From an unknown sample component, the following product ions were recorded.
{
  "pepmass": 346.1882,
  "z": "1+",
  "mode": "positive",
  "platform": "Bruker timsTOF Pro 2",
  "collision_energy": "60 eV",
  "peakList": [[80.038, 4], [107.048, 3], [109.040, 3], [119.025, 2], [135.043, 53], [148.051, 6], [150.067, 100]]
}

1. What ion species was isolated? [M+H]+
2. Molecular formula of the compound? C17H23N5O3
3. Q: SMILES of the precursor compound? CC(=O)N(C)c1ccc(NC(=O)N2CCCC3C(=O)N(C)CC32)cn1
